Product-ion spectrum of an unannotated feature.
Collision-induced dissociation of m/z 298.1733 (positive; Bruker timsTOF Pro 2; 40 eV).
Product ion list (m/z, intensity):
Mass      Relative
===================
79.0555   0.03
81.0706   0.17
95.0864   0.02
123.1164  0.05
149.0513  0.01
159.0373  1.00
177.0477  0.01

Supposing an [M+H-H2O]+ ion, M works out to 298.1733 + 17.0033 = 315.1766 Da.
Formula: C15H23F2N3O2, +2.4 ppm, RDBE 5 (one of 22 candidates at 10 ppm).
Peak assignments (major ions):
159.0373 C6H5F2N2O+, loss of C9H17N
123.1164 C9H15+, loss of C6H7F2N3O
81.0706 C6H9+, loss of C9H13F2N3O
Which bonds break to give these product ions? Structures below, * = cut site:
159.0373 *C(=O)c1cc(C(F)F)n(C)n1
123.1164 *CC1(*)CCC(C)(C)CC1
All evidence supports C15H23F2N3O2 with the connectivity Cn1nc(C(=O)NCC2(O)CCC(C)(C)CC2)cc1C(F)F.
